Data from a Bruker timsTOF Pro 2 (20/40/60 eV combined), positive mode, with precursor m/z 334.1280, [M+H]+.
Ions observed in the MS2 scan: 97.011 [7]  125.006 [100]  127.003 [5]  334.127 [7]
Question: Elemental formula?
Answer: C18H20FNO2S
Question: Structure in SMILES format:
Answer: c1(C(=O)NCC2(c3cccc(F)c3)CCOCC2)sccc1C
Question: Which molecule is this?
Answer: N-{[4-(3-fluorophenyl)oxan-4-yl]methyl}-3-methylthiophene-2-carboxamide
